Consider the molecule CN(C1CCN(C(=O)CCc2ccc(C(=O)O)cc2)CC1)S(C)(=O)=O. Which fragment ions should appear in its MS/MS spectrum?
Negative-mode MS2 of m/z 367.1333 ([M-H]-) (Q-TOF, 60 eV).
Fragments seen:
63.9623:32
78.9860:94
92.9893:71
108.0123:100
147.0454:5
148.0765:6
Collision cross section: 180.9
